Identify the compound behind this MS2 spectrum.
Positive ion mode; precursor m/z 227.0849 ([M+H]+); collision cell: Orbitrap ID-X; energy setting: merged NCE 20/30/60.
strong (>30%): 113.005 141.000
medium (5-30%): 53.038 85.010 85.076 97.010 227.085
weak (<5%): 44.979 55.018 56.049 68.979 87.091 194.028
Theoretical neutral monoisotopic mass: 226.0776
Formula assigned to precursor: C10H15N2O2S+
Exercise: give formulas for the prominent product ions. 141.000 C6H5O2S+; 113.005 C5H5OS+; 97.010 C5H5S+
Looking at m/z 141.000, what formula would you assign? C6H5O2S+
What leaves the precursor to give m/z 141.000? C4H10N2
Best-fit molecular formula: C10H14N2O2S
Rings/DBs: 5
Groups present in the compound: carboxylic acid; secondary amine; tertiary amine; piperazine; thiophene
Annotation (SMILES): O=C(O)c1ccc(CN2CCNCC2)s1
